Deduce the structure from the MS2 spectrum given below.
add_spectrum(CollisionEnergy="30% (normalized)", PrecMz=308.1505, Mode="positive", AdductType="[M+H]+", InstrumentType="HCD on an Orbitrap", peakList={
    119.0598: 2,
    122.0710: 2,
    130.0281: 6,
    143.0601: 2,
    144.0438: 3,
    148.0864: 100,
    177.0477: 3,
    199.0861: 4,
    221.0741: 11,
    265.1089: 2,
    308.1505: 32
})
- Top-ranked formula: C17H17N5O
- Proposed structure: Cc1ccc(N2CC(N(C)C(=O)c3ccc(C#N)cc3)C2)nn1
